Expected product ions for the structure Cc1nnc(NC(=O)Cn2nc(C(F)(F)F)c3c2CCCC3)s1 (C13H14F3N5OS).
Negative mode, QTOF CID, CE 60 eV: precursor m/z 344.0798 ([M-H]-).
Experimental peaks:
strong (>30%): 159.056 [C9H7N2O-] 169.059 [C8H7F2N2-] 189.065 [C8H8F3N2-] 229.060 [C10H8F3N2O-] 271.081
medium (5-30%): 68.997 [CF3-] 143.062 [C9H7N2-] 163.067 [C9H8FN2-]
CCS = 178.0
